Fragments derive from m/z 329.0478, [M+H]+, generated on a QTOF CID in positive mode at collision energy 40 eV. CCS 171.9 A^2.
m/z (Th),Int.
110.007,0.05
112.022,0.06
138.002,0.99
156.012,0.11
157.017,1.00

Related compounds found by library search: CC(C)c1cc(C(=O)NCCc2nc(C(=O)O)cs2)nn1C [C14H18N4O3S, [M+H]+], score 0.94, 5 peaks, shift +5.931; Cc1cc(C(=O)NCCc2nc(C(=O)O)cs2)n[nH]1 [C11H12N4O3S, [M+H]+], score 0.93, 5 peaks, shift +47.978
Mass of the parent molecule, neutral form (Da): 328.0397
Formula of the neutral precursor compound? C12H13ClN4O3S
Interpreted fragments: 157.017 C6H6ClN2O+; 156.012 C6H6NO2S+; 138.002 C6H4NOS+
Suggested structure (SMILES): Cc1c(Cl)c(C(=O)NCCc2nc(C(=O)O)cs2)nn1C
